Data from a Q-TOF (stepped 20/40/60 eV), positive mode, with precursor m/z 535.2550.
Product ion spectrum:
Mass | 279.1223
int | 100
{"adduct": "[2M+Na]+", "formula": "C14H16N4O"}
